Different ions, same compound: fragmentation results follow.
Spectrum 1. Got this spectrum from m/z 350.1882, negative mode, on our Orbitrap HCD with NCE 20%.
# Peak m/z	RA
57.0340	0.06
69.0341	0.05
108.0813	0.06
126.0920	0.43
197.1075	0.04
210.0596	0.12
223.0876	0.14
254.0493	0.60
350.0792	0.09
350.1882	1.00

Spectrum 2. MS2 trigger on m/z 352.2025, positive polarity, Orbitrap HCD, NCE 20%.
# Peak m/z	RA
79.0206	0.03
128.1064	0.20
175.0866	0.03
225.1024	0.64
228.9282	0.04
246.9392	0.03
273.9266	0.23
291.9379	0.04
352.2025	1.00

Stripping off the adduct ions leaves 351.1955 from 350.1882 as [M-H]-; 351.1952 from 352.2025 as [M+H]+.
What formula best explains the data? C21H25N3O2
Assigned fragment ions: from the [M+H]+ precursor, 225.1024 C14H13N2O+, 175.0866 C10H11N2O+, 128.1064 C7H14NO+
Translate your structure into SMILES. Cc1ccc(Cc2ccccn2)cc1NC(=O)N1CCOC2(CCC2)C1
